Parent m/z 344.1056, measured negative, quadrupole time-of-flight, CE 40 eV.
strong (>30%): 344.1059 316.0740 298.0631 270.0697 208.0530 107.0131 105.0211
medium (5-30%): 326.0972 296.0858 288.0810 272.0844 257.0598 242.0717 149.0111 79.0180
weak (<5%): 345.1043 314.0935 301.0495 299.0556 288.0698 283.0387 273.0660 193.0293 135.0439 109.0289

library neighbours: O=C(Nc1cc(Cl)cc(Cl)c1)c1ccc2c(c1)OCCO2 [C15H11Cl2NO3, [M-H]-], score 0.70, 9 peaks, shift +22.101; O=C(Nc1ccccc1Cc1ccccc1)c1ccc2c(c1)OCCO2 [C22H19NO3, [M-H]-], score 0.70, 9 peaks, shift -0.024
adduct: [M-H]-
candidate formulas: C19H20ClNO3 (-0.9 ppm), C18H17F2N3S (+5.1 ppm), C11H18F3N3O6 (-5.5 ppm), C13H22ClF2NO5 (-7.5 ppm); 75 CHNOPSFCl formulas within 10 ppm
formula: C19H20ClNO3
fragments: 316.0740 C17H15ClNO3-, 298.0631 C17H13ClNO2-, 270.0697 C16H13ClNO-, 208.0530 C11H11ClNO-, 149.0111 C7H3NO3-, 107.0131 C6H3O2-, 105.0211 C6H3NO-, 79.0180 C5H3O-
smiles: CCc1ccc(Cl)c(CC)c1NC(=O)c1ccc2c(c1)OCCO2
